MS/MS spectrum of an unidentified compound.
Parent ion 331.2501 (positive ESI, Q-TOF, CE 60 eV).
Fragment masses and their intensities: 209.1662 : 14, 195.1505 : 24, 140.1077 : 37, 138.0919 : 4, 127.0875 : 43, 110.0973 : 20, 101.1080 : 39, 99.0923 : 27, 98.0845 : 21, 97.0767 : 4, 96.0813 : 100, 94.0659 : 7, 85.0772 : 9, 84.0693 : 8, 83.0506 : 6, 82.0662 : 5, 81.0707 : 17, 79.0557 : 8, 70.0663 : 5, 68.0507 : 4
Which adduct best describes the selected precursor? [M+H]+
What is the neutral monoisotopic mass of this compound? 330.2420
Identify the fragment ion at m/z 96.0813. C6H10N+
Fragment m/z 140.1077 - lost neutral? C11H17N3
Neutral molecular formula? C19H30N4O
What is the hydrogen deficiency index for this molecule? 7
Functional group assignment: amide; tertiary amine; pyridine; piperidine; piperazine
Proposed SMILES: CN1CCN(C(=O)CC2CCN(CCc3ccccn3)CC2)CC1
